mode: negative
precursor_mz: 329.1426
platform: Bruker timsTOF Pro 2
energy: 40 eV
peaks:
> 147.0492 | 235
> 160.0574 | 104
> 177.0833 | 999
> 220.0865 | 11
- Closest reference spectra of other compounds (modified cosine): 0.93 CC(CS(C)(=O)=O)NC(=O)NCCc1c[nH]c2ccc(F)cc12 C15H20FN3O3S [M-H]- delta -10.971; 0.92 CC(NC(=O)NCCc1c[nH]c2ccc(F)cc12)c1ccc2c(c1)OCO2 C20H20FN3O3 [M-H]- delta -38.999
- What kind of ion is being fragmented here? [M-H]-
- Monoisotopic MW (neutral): 330.1492
- Formula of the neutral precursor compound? C17H19FN4O2
- What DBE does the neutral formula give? 10
- Name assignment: 3-[(3,5-dimethyl-1,2-oxazol-4-yl)methyl]-1-[2-(6-fluoro-1H-indol-3-yl)ethyl]urea
- Structure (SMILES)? Cc1noc(C)c1CNC(=O)NCCc1c[nH]c2cc(F)ccc12
